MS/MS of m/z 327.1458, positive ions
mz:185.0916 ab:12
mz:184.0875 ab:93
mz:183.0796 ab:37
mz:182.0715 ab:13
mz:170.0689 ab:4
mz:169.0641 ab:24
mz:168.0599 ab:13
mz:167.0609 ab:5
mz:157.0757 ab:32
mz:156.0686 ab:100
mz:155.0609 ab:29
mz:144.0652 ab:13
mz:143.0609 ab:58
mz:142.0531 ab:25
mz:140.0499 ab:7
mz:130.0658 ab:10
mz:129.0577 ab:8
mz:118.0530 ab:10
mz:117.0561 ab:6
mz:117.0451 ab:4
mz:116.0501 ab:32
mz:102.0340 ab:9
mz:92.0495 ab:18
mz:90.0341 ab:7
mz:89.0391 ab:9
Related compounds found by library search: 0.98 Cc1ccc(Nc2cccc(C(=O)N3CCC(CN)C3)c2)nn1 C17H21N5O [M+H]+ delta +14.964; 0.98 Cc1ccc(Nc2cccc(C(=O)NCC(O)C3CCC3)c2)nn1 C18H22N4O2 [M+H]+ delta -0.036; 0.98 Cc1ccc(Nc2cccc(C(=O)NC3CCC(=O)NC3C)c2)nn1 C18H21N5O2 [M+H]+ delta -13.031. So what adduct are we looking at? [M+H]+. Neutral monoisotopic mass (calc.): 326.1379. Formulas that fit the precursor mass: C17H18N4O3 (+1.9 ppm), C13H26O7S (-4.3 ppm), C9H23ClN8OS (-5.8 ppm); 45 CHNOPSFCl formulas within 10 ppm. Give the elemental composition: C17H18N4O3. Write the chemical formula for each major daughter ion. 184.0875 C11H10N3+, 156.0686 C10H8N2+, 143.0609 C9H7N2+. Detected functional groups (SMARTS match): carboxylic acid; amide; aniline nitrogen; benzene ring; pyrrolidine. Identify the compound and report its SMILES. Cc1ccc(Nc2cccc(C(=O)N3CCC(C(=O)O)C3)c2)nn1. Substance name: 1-{3-[(6-methylpyridazin-3-yl)amino]benzoyl}pyrrolidine-3-carboxylic acid. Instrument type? Bruker timsTOF Pro 2. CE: 60 eV. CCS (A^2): 176.8.
